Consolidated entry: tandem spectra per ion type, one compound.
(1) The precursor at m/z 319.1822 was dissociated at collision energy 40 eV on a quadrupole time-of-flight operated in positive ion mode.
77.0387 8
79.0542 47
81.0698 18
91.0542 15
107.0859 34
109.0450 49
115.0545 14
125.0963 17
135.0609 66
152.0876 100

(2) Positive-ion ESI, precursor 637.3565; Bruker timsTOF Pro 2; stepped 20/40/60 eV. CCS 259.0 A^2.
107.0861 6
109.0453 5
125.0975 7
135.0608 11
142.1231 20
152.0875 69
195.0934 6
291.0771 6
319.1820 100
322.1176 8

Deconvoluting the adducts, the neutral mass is 318.1749 from 319.1822 as [M+H]+, 318.1746 from 637.3565 as [2M+H]+.
{"formula": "C18H23FN2O2", "fragments": "from the [2M+H]+ precursor, 319.1820 C18H24FN2O2+; 152.0875 C9H11FN+; 142.1231 C8H16NO+; 135.0608 C9H8F+; 125.0975 C8H13O+", "smiles": "O=C(NC1CC1c1cccc(F)c1)NC1CCCC2OCCC12", "name": "3-[2-(3-fluorophenyl)cyclopropyl]-1-(octahydro-1-benzofuran-4-yl)urea"}
